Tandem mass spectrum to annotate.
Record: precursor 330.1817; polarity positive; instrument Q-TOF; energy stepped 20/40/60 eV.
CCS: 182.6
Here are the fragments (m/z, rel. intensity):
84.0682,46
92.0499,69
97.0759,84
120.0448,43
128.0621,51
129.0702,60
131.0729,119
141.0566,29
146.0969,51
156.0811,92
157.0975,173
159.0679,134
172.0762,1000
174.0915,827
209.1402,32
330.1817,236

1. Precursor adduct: [M+H]+
2. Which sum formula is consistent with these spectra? C18H23N3O3
3. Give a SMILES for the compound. COCC(=O)N1CCN(Cc2ccc(O)c3nc(C)ccc23)CC1
